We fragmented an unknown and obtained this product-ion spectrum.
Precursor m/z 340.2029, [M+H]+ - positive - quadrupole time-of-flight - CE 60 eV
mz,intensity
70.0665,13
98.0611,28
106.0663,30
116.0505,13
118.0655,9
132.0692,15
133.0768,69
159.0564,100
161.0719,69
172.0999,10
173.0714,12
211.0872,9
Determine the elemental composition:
C20H25N3O2
Molecular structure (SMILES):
O=C(Nc1ccc(-c2cnco2)cc1)C1CCN(C2CCCCC2)C1
